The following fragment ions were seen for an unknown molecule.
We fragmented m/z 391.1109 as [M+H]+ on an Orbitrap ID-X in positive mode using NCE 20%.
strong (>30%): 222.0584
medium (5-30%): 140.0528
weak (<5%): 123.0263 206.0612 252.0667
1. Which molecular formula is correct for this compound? C19H19FN2O4S
2. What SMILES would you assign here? O=C(CCC(=O)N1CCc2sccc2C1)NC(C(=O)O)c1ccccc1F
